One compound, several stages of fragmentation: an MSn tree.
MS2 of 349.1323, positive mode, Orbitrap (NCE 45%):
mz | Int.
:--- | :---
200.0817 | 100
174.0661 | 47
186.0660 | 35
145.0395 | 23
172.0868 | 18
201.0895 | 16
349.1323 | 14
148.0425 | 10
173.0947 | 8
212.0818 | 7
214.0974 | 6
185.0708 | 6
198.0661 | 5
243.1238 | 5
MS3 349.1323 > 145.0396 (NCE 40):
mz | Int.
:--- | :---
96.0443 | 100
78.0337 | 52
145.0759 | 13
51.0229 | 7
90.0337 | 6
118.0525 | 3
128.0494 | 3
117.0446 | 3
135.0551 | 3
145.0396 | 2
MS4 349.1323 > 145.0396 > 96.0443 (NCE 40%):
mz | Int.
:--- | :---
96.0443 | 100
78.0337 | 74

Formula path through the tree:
C16H21N4O3S+ -(C8H16N2O2S)-> C8H5N2O+
Adduct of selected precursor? [M+H]+. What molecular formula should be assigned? C16H20N4O3S. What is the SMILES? CN(CC1CN(c2cc(=O)n3ccccc3n2)C1)S(=O)(=O)C1CC1.
